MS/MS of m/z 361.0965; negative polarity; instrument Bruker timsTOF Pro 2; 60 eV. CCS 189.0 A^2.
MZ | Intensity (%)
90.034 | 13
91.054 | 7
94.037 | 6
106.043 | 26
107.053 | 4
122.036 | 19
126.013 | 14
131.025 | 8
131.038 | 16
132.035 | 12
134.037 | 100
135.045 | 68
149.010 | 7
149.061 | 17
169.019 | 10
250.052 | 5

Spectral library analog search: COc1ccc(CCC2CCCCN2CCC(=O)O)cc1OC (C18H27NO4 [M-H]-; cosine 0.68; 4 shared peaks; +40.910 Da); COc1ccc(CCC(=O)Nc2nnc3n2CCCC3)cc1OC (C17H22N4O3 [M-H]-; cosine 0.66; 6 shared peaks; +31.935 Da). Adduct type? [M-H]-. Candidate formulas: C9H12F6N8O (-0.1 ppm), C18H19ClN2O4 (+1.2 ppm), C18H22Cl2F2O (+6.1 ppm), C14H14F4N4O3 (+9.9 ppm); 118 CHNOPSFCl formulas within 10 ppm. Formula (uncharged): C18H19ClN2O4. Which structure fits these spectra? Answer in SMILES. NC(=O)c1cc(NC(=O)CCc2cc(OC)cc(OC)c2)ccc1Cl.
